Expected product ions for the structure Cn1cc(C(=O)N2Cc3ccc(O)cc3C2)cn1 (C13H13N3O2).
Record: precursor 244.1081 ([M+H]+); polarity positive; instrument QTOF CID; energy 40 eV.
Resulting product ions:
high [> 30 %]:
109.0400 [C5H5N2O+]
mid [5–30 %]:
107.0496 [C7H7O+] 134.0602 [C8H8NO+] 135.0438 162.0555 [C9H8NO2+]
low [≤ 5 %]:
77.0384 [C6H5+] 82.0292 91.0544 [C7H7+] 106.0656 [C7H8N+] 116.0500 [C8H6N+] 133.0521 [C8H7NO+]
Ion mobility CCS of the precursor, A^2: 154.9
